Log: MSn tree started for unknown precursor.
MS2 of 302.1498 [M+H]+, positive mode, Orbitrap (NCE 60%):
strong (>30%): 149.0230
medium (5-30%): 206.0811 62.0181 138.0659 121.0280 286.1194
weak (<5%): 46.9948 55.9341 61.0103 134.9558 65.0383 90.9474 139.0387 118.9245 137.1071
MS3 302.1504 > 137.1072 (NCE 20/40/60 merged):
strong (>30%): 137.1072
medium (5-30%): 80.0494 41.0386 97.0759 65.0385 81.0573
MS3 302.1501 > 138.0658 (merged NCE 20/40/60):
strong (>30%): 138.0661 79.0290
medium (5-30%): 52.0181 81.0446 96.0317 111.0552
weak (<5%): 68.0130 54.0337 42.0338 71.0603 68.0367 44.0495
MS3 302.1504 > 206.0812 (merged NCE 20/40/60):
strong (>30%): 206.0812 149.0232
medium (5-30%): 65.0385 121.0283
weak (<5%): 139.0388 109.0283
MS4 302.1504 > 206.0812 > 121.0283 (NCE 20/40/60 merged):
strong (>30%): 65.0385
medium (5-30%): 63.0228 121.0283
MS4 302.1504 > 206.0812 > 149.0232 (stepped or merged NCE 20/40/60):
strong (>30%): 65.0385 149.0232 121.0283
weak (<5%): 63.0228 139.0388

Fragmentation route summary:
C16H20N3O3+ -(C8H7NO3)-> C8H13N2+
C16H20N3O3+ -(C5H8N2)-> C11H12NO3+ -(C4H7NO)-> C7H5O2+
C16H20N3O3+ -(C5H8N2)-> C11H12NO3+ -(C3H7N)-> C8H5O3+
Best-fit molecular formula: C16H19N3O3. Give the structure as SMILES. Cc1cc(C)n(CC(C)NC(=O)c2ccc3c(c2)OCO3)n1.
